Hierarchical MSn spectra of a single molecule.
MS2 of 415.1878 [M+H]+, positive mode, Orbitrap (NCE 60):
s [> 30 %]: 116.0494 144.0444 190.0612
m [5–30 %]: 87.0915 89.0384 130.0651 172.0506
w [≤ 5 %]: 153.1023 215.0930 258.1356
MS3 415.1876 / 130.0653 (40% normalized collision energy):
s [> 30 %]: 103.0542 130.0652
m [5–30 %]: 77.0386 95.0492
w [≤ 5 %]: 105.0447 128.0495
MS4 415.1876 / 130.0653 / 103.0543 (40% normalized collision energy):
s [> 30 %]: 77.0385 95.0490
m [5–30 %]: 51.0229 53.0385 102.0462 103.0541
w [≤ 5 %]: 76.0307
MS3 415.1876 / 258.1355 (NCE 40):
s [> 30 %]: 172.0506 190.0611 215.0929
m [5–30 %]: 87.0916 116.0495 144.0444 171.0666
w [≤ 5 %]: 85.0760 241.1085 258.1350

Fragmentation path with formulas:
C23H23N6O2+, minus C14H15N5O2 gives C9H8N+, minus CHN gives C8H7+
C23H23N6O2+, minus C10H7NO gives C13H16N5O+
Q: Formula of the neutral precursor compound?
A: C23H22N6O2
Q: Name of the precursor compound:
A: 2-(1H-INDOL-3-YL)-1-{4-[5-(PYRIDIN-4-YL)-1H-PYRAZOLE-3-CARBONYL]PIPERAZIN-1-YL}ETHAN-1-ONE
Q: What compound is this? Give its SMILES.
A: O=C(Cc1c[nH]c2ccccc12)N1CCN(C(=O)c2cc(-c3ccncc3)n[nH]2)CC1
